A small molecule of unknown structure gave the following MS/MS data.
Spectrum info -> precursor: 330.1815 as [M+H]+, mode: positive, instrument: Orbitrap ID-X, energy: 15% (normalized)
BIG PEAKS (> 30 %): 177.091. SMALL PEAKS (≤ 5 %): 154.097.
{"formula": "C18H23N3O3", "smiles": "COc1cc2c(cc1OC)C(NC(=O)CCCn1cccn1)CC2"}
